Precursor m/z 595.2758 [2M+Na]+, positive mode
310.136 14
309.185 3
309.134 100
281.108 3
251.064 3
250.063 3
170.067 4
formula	C15H18N4O2
instrument	Bruker timsTOF Pro 2
collision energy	40 eV
ccs	236.2
